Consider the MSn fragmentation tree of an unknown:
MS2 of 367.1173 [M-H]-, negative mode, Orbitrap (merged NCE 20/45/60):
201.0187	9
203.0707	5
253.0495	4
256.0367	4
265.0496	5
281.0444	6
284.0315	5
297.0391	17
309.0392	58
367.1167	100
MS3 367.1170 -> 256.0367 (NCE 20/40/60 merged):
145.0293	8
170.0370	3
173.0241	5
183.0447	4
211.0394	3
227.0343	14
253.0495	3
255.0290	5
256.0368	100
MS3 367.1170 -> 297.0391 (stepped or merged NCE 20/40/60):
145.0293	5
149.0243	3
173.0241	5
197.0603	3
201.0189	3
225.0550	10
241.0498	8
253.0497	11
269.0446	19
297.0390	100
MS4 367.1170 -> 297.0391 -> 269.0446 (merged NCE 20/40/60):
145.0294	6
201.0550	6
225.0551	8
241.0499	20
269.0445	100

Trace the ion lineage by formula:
C21H19O6- -(C7H11O)-> C14H8O5-
C21H19O6- -(C5H10)-> C16H9O6- -(CO)-> C15H9O5-
Question: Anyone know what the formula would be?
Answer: C21H20O6
Question: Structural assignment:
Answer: COc1c(CC=C(C)C)c(O)cc2oc(=O)c(-c3ccc(O)cc3O)cc12
Question: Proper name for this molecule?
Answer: Glycycoumarin
